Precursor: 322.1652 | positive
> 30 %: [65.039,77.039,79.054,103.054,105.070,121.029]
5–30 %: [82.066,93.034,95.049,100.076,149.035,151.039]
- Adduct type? [M+H]+
- Exact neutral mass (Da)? 321.1576
- Possible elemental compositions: C17H23NO5 (+0.9 ppm), C10H23N7O3S (-1.2 ppm), C10H23F4N5S (-9.7 ppm); 28 CHNOPSFCl formulas within 10 ppm
- Molecular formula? C17H23NO5
- Which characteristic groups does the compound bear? carboxylic acid, alcohol, tertiary amine, benzene ring, morpholine
- Connectivity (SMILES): O=C(O)c1ccc(OCC(O)CN2CCOCC23CCC3)cc1
- Instrument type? Bruker timsTOF Pro 2
- Collision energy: 60 eV
- CCS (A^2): 178.4
